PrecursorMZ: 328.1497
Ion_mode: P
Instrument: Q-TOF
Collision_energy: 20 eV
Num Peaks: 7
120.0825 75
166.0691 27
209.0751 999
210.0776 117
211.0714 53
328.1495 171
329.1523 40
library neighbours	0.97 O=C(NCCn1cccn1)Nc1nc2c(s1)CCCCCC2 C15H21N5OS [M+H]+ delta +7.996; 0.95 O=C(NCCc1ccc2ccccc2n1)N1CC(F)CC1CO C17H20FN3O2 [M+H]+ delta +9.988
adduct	[M+H]+
neutral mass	327.1417
formula	C15H22FN3O2S
fragments	120.0825 C5H11FNO+
groups	alcohol; urea; pyrrolidine; thiazole
smiles	s1c(CCNC(=O)N2CCC(F)(CO)C2)nc2c1CCCC2
